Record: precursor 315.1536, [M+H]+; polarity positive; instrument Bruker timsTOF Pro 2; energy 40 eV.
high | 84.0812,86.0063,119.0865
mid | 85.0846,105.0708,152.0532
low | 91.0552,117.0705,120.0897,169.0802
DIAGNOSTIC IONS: 91.0552 = benzyl/tropylium, 84.0812 = tetrahydropyridinium (piperidine type)
FORMULA: C18H22N2OS
RDBE: 9
SMILES: Cc1cccc(CCC(=O)N2CCCCC2c2nccs2)c1
